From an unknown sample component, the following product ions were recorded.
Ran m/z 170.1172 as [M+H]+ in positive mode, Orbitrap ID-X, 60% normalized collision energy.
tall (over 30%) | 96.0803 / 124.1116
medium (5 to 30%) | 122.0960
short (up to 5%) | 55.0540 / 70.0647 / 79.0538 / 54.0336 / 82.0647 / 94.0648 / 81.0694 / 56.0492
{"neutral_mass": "169.1103", "precursor_ion": "C9H16NO2+", "fragments": "124.1116 C8H14N+; 122.0960 C8H12N+; 96.0803 C6H10N+; 55.0540 C4H7+", "diagnostic_ions": "70.0647 = pyrrolinium (proline/pyrrolidine immonium)", "formula": "C9H15NO2", "rdbe": "3", "name": "Octahydroindolizine-5-carboxylic acid", "smiles": "O=C(O)C1CCCC2CCCN21"}
